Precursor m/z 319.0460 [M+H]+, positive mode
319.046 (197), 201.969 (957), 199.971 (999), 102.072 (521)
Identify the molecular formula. C12H16BrFN2O2
Substructures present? amide, alcohol, pyrrolidine, aryl bromide
Can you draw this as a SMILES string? CCn1cc(Br)cc1C(=O)N1CC(F)CC1CO
Which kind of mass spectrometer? Bruker timsTOF Pro 2
Energy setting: 20 eV
Collision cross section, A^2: 162.3
